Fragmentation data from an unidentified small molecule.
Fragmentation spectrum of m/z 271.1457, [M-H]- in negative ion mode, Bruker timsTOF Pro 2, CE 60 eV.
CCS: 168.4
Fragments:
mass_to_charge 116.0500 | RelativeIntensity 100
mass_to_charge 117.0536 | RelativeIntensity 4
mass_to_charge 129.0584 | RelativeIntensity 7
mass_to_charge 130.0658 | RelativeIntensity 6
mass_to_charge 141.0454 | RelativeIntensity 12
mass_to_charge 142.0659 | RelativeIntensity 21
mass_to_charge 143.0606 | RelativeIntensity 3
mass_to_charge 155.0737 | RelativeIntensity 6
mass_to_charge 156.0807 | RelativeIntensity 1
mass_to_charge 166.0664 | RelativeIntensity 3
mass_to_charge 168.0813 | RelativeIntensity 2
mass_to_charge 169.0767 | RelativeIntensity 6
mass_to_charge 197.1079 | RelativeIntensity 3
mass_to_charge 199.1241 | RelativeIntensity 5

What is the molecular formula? C16H20N2O2. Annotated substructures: carboxylic acid; tertiary amine; benzene ring; indole; piperidine. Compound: 3-[2-(1H-indol-2-yl)piperidin-1-yl]propanoic acid. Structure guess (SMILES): O=C(O)CCN1CCCCC1c1cc2ccccc2[nH]1.
